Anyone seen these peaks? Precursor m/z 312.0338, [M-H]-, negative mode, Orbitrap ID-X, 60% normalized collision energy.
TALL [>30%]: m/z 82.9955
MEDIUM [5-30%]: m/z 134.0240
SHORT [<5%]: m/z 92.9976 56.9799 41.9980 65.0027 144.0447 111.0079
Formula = C16H11NO4S
Precursor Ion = C16H10NO4S-
Fragments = 92.9976 C5HO2-, 82.9955 C4H3S-
Groups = ester; amide; benzene ring; furan; thiophene
Smiles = O=C(Oc1cccc(NC(=O)c2cccs2)c1)c1ccco1
